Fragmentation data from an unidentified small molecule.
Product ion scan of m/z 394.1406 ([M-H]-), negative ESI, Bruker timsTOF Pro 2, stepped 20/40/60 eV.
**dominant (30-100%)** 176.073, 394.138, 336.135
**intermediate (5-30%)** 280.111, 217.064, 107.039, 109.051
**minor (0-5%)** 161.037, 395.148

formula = C21H21N3O5
smiles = CC1Oc2ccc(NC(=O)COc3ccc(N4CCCC4=O)cc3)cc2NC1=O
